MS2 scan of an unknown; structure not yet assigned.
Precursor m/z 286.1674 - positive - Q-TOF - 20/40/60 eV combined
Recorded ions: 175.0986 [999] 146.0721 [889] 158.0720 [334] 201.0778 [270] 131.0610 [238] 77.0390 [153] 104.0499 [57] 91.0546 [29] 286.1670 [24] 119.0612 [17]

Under [M+H]+, neutral M equals 286.1674 - 1.0073 = 285.1601 Da.
Got 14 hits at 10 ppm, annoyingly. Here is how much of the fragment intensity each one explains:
C12H20FN5O2 +0.1 ppm, 9%
C13H24N3O2P -1.7 ppm, 9%
C15H19N5O +4.1 ppm, 100%
C15H27NS2 +5.7 ppm, 15%
The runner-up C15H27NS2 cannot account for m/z 175.0986, which C15H19N5O explains as C9H11N4+.
Note: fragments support C15H19N5O best. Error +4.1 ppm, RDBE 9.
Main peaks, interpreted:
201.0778 C10H9N4O+, loss of C5H11N
175.0986 C9H11N4+, loss of C6H9NO
158.0720 C9H8N3+, loss of C6H12N2O
146.0721 C8H8N3+, loss of C7H12N2O
77.0390 C6H5+, loss of C9H15N5O; phenyl
The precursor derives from 3-(cyclobutylmethyl)-1-[(4-phenyl-4H-1,2,4-triazol-3-yl)methyl]urea (C15H19N5O), SMILES O=C(NCc1nncn1-c1ccccc1)NCC1CCC1.
